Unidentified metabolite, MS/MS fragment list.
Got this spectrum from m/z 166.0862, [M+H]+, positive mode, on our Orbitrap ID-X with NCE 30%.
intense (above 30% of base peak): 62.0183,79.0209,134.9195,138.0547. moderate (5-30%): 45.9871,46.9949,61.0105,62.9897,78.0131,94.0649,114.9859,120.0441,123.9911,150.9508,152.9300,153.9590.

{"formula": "C9H11NO2", "smiles": "CCOC(=O)c1ccc(N)cc1", "name": "benzocaine"}
